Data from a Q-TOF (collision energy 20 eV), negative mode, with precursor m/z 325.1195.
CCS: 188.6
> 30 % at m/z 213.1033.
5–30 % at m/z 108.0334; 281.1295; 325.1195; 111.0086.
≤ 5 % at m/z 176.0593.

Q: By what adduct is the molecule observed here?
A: [M-H]-
Q: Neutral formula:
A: C18H18N2O4
Q: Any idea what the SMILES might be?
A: Cc1ccc(Cn2cccc(NC(=O)C3CC3C(=O)O)c2=O)cc1
Q: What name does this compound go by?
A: 2-({1-[(4-methylphenyl)methyl]-2-oxo-1,2-dihydropyridin-3-yl}carbamoyl)cyclopropane-1-carboxylic acid
